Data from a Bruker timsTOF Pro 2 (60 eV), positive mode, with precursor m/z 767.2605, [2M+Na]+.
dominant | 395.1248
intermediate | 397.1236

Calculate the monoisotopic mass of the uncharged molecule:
372.1353
Empirical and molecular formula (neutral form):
C19H21ClN4O2
Determine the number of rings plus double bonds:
11
